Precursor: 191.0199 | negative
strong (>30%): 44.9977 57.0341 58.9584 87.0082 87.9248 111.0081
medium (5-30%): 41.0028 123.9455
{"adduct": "[M-H]-", "formula": "C6H8O7", "class": "Tricarboxylic acids and derivatives", "np_class": "Fatty acids > Fatty Acids and Conjugates > Hydroxy fatty acids", "smiles": "O=C(O)CC(O)(CC(=O)O)C(=O)O", "name": "citric acid", "instrument": "Orbitrap ID-X", "collision_energy": "NCE 60"}
